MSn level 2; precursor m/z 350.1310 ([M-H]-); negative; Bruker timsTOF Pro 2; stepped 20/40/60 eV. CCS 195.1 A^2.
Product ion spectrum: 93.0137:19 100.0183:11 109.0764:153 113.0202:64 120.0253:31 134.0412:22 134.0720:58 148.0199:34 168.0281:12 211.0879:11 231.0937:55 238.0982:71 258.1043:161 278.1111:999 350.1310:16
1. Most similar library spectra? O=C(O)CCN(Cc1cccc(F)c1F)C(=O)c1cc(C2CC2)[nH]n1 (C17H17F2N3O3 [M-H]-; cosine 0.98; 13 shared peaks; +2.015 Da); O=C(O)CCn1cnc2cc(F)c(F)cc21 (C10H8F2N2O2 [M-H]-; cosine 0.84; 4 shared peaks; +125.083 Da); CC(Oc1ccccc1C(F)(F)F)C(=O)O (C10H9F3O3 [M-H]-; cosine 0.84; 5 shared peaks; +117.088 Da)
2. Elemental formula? C17H19F2N3O3
3. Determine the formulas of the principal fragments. 278.1111 C14H14F2N3O-; 258.1043 C14H13FN3O-; 238.0982 C14H12N3O-; 113.0202 C6H3F2-; 109.0764 C6H9N2-
4. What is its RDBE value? 9
5. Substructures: carboxylic acid; amide; benzene ring; pyrazole; aryl fluoride
6. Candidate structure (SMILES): [nH]1nc(C(=O)N(CCC(=O)O)Cc2cccc(F)c2F)cc1C(C)C
7. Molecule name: 3-{N-[(2,3-difluorophenyl)methyl]-1-[5-(propan-2-yl)-1H-pyrazol-3-yl]formamido}propanoic acid
